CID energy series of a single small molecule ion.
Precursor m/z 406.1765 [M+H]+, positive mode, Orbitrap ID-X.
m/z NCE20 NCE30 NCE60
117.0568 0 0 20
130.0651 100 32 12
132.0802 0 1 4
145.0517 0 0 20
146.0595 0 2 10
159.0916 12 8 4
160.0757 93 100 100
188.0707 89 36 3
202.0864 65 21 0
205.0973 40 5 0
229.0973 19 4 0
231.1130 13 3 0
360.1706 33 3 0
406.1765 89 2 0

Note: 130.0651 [C9H8N+] is the top peak at low CE, replaced by 160.0757 [C10H10NO+] once the energy is high.
Q: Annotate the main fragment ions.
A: 360.1706 C22H22N3O2+, 231.1130 C13H15N2O2+, 229.0973 C13H13N2O2+, 205.0973 C11H13N2O2+, 202.0864 C12H12NO2+, 188.0707 C11H10NO2+, 160.0757 C10H10NO+, 159.0916 C10H11N2+
Q: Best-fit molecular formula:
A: C23H23N3O4
Q: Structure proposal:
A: COc1ccc2c(ccn2CCC(=O)NC(Cc2c[nH]c3ccccc23)C(=O)O)c1
